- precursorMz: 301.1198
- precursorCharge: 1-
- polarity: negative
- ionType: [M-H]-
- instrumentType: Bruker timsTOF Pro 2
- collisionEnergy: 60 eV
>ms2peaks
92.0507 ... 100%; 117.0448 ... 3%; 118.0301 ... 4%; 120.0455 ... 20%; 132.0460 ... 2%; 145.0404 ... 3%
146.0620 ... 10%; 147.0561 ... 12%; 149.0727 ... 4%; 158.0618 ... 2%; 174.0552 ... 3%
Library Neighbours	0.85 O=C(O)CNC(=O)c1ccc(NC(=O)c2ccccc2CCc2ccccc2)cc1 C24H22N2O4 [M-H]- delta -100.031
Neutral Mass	302.1267
Candidate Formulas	C16H18N2O4 (+1.4 ppm), C19H17F3 (-3.8 ppm), C14H15FN6O (-6.8 ppm), C16H21ClF2O (+7.2 ppm), C15H21F2O2P (+7.8 ppm); 41 CHNOPSFCl formulas within 10 ppm
Formula	C16H18N2O4
Groups	carboxylic acid, amide, benzene ring
Smiles	C1C(C(=O)Nc2ccc(C(=O)NCC(=O)O)cc2)CC12CC2
Name	2-[(4-{spiro[2.3]hexane-5-amido}phenyl)formamido]acetic acid
